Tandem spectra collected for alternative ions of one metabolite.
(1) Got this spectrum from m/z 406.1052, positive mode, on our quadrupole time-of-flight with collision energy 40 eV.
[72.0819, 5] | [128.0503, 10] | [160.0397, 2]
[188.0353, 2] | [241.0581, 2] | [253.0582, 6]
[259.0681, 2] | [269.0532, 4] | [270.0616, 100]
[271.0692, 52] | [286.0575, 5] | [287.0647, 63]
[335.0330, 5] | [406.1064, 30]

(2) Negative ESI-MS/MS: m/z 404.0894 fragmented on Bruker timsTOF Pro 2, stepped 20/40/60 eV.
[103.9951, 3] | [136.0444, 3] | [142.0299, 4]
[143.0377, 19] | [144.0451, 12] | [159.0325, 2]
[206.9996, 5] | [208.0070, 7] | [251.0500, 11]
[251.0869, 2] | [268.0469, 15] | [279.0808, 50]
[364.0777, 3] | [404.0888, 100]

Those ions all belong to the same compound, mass 405.0979 from 406.1052 as [M+H]+, 405.0967 from 404.0894 as [M-H]-.
Q: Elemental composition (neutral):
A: C16H18F3N3O4S
Q: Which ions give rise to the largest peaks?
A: from the [M-H]- precursor, 279.0808 C13H15N2O3S-; 251.0500 C11H11N2O3S-; 208.0070 C9H6NO3S-; 142.0299 C9H4NO-
Q: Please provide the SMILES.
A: CCN(CC)S(=O)(=O)c1ccc2nc(O)cc(C(=O)NCC(F)(F)F)c2c1
